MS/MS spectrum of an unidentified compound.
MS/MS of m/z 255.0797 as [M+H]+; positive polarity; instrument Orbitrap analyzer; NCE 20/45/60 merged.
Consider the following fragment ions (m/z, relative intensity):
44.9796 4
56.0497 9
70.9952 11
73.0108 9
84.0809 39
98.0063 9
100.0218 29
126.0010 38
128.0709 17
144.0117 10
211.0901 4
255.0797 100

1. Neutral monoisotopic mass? 254.0725
2. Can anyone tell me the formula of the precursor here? C11H15N2O3S+
3. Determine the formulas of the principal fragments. 211.0901 C10H15N2OS+, 128.0709 C6H10NO2+, 126.0010 C5H4NOS+, 100.0218 C4H6NS+, 98.0063 C4H4NS+, 84.0809 C5H10N+, 56.0497 C3H6N+
4. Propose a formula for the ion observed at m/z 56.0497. C3H6N+
5. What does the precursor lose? CO2 (carbon dioxide) to 211.0901
6. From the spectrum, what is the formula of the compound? C11H14N2O3S
7. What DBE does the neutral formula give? 6
8. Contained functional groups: carboxylic acid, amide, piperidine, thiazole
9. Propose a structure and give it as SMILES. Cc1ncsc1C(=O)N1CCCCC1C(=O)O
